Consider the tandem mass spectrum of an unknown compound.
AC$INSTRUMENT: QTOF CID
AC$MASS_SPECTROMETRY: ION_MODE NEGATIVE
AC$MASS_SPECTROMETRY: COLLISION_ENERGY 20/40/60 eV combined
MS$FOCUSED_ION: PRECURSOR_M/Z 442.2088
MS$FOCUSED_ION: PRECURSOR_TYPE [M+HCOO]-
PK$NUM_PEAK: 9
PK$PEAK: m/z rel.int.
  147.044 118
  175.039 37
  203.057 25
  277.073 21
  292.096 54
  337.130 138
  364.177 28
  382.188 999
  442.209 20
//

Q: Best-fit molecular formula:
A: C21H27N5O3
Q: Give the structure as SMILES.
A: n1cc2c(OC)c(C(=O)N(CCN(C)C)Cc3cccc(OC)c3)cnc2n1C
